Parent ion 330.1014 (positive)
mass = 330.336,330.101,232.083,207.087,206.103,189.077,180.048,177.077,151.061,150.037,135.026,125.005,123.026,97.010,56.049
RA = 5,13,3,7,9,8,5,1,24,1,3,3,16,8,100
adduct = [M+H]+
formula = C15H15N5O2S
precursor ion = C15H16N5O2S+
fragments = 206.103 C9H12N5O+; 151.061 C6H7N4O+; 56.049 C3H6N+
name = 1-[3-({5-methyl-[1,2,4]triazolo[1,5-a]pyrimidin-7-yl}oxy)azetidin-1-yl]-2-(thiophen-3-yl)ethan-1-one
smiles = Cc1cc(OC2CN(C(=O)Cc3ccsc3)C2)n2ncnc2n1
instrument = Orbitrap ID-X
collision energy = NCE 30%
